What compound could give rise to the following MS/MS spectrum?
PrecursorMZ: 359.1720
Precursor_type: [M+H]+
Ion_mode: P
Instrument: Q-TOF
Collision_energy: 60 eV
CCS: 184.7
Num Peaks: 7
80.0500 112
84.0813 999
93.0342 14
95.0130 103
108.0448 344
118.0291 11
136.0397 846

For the [M+H]+ case the neutral comes to 359.1720 - 1.0073 = 358.1647 Da.
Candidates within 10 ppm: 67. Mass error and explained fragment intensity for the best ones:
C11H22N10O2S -0.2 ppm, 100%
C15H23FN4O5 -1.5 ppm, 100%
C18H22N4O4 +1.7 ppm, 100%
C16H27N2O5P -2.9 ppm, 100%
C17H27ClN2O4 -3.4 ppm, 100%
Fragment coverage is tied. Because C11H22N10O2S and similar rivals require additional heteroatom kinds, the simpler C18H22N4O4 is chosen (+1.7 ppm; RDBE 10).
Reading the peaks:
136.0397 C7H6NO2+, loss of C11H17N3O2
108.0448 C6H6NO+, loss of C12H17N3O3
84.0813 C5H10N+, loss of C13H13N3O4; tetrahydropyridinium (piperidine type)
80.0500 C5H6N+, loss of C13H17N3O4
Here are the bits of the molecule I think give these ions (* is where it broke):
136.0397 *C(=O)c1ccc(O)nc1C
108.0448 *c1ccc(O)nc1C
84.0813 *C1CCCCN1*
80.0500 *C1CCCCN1*
The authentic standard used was 6-methyl-5-(2-{5-[(2R)-oxolan-2-yl]-1,3,4-oxadiazol-2-yl}piperidine-1-carbonyl)pyridin-2-ol, C18H22N4O4, SMILES Cc1nc(O)ccc1C(=O)N1CCCCC1c1nnc(C2CCCO2)o1.
Why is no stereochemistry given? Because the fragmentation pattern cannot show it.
